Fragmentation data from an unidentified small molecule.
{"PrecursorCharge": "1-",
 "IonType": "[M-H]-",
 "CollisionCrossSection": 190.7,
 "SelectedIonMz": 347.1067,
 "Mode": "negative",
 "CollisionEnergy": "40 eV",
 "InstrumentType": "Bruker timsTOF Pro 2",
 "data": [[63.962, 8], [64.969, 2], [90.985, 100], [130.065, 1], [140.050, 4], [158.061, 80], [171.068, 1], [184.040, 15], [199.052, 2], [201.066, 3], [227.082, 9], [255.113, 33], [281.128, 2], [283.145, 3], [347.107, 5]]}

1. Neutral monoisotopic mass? 348.1144
2. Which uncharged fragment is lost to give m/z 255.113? C2H4O2S
3. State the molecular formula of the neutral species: C17H20N2O4S
4. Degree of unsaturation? 9
5. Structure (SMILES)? Cc1c(C(=O)N2CCC(C)S(=O)(=O)CC2)c(O)nc2ccccc12
